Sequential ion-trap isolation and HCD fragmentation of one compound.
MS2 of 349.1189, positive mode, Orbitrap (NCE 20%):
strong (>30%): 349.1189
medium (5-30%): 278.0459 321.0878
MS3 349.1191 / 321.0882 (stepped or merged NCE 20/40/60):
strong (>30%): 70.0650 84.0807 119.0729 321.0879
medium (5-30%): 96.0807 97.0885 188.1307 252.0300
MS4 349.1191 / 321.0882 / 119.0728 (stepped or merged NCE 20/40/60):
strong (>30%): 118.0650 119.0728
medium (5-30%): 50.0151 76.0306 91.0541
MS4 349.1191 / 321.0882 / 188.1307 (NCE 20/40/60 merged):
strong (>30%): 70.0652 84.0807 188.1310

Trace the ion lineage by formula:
C15H20F3N2O2S+, minus C2H4 gives C13H16F3N2O2S+, minus C5H7F3NO2S gives C8H9N+
C15H20F3N2O2S+, minus C2H4 gives C13H16F3N2O2S+, minus CF3O2S gives C12H16N2+
ADDUCT	[M+H]+
FORMULA	C15H19F3N2O2S
SMILES	O=S(=O)(c1ccc(N2CCC(N3CCCC3)C2)cc1)C(F)(F)F
